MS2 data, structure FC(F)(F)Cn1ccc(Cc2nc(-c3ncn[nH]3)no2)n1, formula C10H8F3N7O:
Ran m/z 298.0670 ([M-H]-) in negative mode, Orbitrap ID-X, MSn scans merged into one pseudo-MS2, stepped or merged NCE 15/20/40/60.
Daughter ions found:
66.0097: 1000 [C2N3-]
80.0253: 158
108.0314: 997 [C3H2N5-]
